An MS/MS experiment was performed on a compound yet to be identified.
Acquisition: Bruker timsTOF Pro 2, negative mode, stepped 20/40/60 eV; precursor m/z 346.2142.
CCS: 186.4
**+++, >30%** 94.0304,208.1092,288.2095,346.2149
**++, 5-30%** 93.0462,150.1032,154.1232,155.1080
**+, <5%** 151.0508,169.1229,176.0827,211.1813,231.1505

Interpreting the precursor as [M-H]- gives M = 346.2142 + 1.0073, i.e. 347.2215 Da.
With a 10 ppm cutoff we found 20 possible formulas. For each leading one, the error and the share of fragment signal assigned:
C12H29N9OS -0.3 ppm, 99%
C19H29N3O3 +1.7 ppm, 100%
C13H30N7O2P +4.7 ppm, 99%
C12H26FN9O2 +6.1 ppm, 99%
Tie-break: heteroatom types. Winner C19H29N3O3 (+1.7 ppm, RDBE 7); runner-up C12H29N9OS needs more element kinds.
The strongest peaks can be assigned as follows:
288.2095 C17H26N3O-, loss of C2H2O2
208.1092 C10H14N3O2-, loss of C9H14O
154.1232 C9H16NO-, loss of C10H12N2O2
151.0508 C7H7N2O2-, loss of C12H21NO
150.1032 C8H12N3-, loss of C11H16O3
94.0304 C5H4NO-, loss of C14H24N2O2
93.0462 C5H5N2-, loss of C14H23NO3
Substructure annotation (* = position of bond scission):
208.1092 *NCC(C)NC(=O)COc1cccnc1
154.1232 *NC(=O)C1CCC(C)(C)CC1
151.0508 *NC(=O)COc1cccnc1
94.0304 *Oc1cccnc1
Formula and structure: C19H29N3O3; CC(CNC(=O)C1CCC(C)(C)CC1)NC(=O)COc1cccnc1
Stereochemical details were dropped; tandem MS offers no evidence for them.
